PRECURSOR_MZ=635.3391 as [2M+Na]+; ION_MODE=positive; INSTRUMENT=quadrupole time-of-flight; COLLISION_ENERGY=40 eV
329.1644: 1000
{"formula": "C17H23FN2O2", "precursor_ion": "C34H46F2N4NaO4+"}
